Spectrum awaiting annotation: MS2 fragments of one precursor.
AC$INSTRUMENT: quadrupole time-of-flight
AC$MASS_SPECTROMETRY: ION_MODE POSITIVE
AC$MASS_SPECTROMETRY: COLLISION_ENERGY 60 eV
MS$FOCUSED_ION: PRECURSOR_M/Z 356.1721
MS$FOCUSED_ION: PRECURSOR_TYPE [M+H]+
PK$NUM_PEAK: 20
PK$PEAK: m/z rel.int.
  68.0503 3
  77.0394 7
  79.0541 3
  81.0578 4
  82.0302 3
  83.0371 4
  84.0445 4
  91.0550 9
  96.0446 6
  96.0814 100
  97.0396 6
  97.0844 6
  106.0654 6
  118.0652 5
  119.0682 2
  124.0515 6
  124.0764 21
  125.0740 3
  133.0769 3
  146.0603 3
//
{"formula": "C18H21N5O3", "groups": "amide; lactam; benzene ring", "smiles": "c1(C)ccc(N2N=C(C(=O)NC3CC(=O)N(C4CC4)C3)NCC2=O)cc1"}
